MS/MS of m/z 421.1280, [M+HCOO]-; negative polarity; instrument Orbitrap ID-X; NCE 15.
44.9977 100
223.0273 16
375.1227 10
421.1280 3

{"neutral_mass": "376.1302", "formula": "C18H21ClN4O3", "fragments": "375.1227 C18H20ClN4O3-, 223.0273 C10H8ClN2O2-", "smiles": "N(Cc1ccc(Cl)cc1)C(=O)NCC(=O)N1CCCC1c1cc(C)on1"}
